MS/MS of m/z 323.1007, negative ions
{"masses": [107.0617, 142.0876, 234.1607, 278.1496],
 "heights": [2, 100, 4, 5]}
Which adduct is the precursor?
[M-H]-
Which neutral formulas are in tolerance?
C8H19F3N4O4S (+0.2 ppm), C16H15F3N2O2 (-1.8 ppm), C18H19ClF2O (-3.9 ppm), C9H18FN6O4P (-9.7 ppm); 61 CHNOPSFCl formulas within 10 ppm
State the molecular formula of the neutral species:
C16H15F3N2O2
What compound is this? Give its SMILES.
CC(Oc1ccccc1C(F)(F)F)C(=O)NCc1ccncc1
Instrument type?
Bruker timsTOF Pro 2
CE:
40 eV
Collision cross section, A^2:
180.6
